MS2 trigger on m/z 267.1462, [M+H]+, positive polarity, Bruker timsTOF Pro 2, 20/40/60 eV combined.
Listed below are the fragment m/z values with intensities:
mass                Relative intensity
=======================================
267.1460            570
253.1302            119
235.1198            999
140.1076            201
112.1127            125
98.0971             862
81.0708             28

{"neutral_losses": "CH4O (methanol) to 235.1198", "formula": "C12H18N4O3", "smiles": "COC(=O)c1ncn(CC(=O)N2CCCCCC2)n1"}
